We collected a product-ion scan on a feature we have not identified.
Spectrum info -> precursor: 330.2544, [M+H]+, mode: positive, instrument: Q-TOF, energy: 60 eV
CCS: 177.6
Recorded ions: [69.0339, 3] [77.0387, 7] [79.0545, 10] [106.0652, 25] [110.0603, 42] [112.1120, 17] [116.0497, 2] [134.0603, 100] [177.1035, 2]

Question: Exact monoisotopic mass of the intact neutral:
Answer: 329.2467
Question: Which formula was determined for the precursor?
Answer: C20H32N3O+
Question: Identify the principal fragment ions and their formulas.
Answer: 134.0603 C8H8NO+, 112.1120 C7H14N+, 106.0652 C7H8N+
Question: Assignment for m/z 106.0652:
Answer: C7H8N+
Question: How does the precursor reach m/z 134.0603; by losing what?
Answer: C12H24N2
Question: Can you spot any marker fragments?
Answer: 77.0387 = phenyl
Question: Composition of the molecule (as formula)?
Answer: C20H31N3O
Question: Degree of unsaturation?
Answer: 7
Question: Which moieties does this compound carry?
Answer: amide, tertiary amine, benzene ring, piperidine
Question: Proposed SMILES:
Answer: NC(=O)c1cccc(CN2CCCC(CN3CCCCCC3)C2)c1
